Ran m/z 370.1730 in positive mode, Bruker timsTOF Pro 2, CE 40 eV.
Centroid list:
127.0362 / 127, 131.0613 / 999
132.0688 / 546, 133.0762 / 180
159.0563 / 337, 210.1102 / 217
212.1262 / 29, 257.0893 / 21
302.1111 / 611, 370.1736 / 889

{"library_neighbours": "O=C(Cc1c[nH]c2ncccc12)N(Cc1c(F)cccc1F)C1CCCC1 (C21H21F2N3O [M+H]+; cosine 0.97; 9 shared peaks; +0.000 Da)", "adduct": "[M+H]+", "formula": "C21H21F2N3O", "smiles": "O=C(Cc1c[nH]c2ncccc12)N(Cc1cc(F)ccc1F)C1CCCC1", "name": "N-cyclopentyl-N-[(2,5-difluorophenyl)methyl]-2-{1H-pyrrolo[2,3-b]pyridin-3-yl}acetamide"}
